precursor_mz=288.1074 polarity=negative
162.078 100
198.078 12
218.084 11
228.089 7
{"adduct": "[M-H]-", "formula": "C11H14F3N5O", "precursor_ion": "C11H13F3N5O-", "groups": "alcohol; pyrazole; pyrimidine; trifluoromethyl", "smiles": "Cc1nc(NC(CO)CC(F)(F)F)c2cnn(C)c2n1", "instrument": "Orbitrap ID-X", "collision_energy": "NCE 30%"}
